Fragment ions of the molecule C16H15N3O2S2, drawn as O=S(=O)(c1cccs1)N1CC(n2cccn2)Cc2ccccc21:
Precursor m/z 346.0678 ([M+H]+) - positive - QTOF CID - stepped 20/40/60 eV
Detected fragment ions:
130.0655 999
131.0730 428
146.9571 30
278.0309 36
346.0683 75
Collision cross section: 170.6
